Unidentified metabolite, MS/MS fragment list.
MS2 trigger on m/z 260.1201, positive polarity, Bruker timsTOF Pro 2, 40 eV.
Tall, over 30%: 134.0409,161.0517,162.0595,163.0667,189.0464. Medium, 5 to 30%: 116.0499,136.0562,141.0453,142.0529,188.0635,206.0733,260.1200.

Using [M+H]+, the arithmetic 260.1201 - 1.0073 gives 259.1128 Da for M.
10 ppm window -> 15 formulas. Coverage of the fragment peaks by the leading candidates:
C14H14FN3O +2.8 ppm, 100%
C6H18FN5O3S +5.3 ppm, 92%
C7H11F2N9 +8.8 ppm, 93%
Fragment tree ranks C14H14FN3O first (+2.8 ppm, RDBE 9).
Annotated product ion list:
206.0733 C10H9FN3O+, loss of C4H6
189.0464 C10H6FN2O+, loss of C4H9N
163.0667 C9H8FN2+, loss of C5H7NO
162.0595 C9H7FN2+, loss of C5H8NO
161.0517 C9H6FN2+, loss of C5H9NO
142.0529 C9H6N2+, loss of C5H9FNO
141.0453 C9H5N2+, loss of C5H10FNO
136.0562 C8H7FN+, loss of C6H8N2O
134.0409 C8H5FN+, loss of C6H10N2O
Bond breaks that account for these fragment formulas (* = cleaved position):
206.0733 *NC(=O)c1ccc(-n2cccn2)c(F)c1
189.0464 *C(=O)c1ccc(-n2cccn2)c(F)c1
163.0667 *c1ccc(-n2cccn2)c(F)c1
162.0595 *c1ccc(-n2cccn2)c(F)c1
Correct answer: O=C(NCC1CC1)c1ccc(-n2cccn2)c(F)c1 with formula C14H14FN3O
